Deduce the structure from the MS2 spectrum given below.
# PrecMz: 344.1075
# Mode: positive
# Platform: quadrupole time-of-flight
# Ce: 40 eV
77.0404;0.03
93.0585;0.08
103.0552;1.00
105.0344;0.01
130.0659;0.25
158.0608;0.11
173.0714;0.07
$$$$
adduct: [M+H]+
formula: C17H17N3O3S
smiles: CS(=O)(=O)N(Cc1ccccn1)Cc1coc(-c2ccccc2)n1
name: N-[(2-phenyl-1,3-oxazol-4-yl)methyl]-N-[(pyridin-2-yl)methyl]methanesulfonamide
